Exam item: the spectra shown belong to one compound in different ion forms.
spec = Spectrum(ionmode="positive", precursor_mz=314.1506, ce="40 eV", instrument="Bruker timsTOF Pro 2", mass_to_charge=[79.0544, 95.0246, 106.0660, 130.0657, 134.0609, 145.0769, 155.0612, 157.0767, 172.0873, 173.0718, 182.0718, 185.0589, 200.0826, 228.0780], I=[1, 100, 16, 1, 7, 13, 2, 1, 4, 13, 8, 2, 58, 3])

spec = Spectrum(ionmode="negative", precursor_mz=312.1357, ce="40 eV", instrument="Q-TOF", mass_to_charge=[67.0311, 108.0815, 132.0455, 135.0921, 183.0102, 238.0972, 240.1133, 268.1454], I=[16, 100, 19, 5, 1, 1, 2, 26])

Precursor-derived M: 313.1433 from 314.1506 as [M+H]+; 313.1430 from 312.1357 as [M-H]-.
Formula	C17H19N3O3
Fragments	from the [M+H]+ precursor, 200.0826 C11H10N3O+; 182.0718 C11H8N3+; 145.0769 C9H9N2+; 106.0660 C7H8N+; 95.0246 C4H3N2O+
Smiles	C1CCC1Cn1nccc1C(=O)Nc1cccc(CC(=O)O)c1
